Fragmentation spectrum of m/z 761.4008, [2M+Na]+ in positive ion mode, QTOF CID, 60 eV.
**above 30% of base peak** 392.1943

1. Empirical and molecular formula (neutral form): C21H27N3O3
2. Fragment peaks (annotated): 392.1943 C21H27N3NaO3+
